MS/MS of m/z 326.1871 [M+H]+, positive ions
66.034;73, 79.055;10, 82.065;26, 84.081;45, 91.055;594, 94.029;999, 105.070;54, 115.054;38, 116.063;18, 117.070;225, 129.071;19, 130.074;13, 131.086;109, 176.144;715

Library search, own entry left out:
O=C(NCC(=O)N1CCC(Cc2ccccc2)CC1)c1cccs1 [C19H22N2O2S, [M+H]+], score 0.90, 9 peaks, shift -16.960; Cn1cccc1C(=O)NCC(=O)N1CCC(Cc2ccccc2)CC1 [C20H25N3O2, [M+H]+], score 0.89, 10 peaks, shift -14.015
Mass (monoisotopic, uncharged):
325.1790
Assigned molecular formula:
C19H23N3O2
Motif-indicating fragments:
91.055 = benzyl/tropylium, 84.081 = tetrahydropyridinium (piperidine type)
Name:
N-[2-(4-benzylpiperidin-1-yl)-2-oxoethyl]-1H-pyrrole-2-carboxamide
Top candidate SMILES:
O=C(NCC(=O)N1CCC(Cc2ccccc2)CC1)c1ccc[nH]1
Which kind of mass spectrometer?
Bruker timsTOF Pro 2
Energy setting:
60 eV
CCS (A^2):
185.8
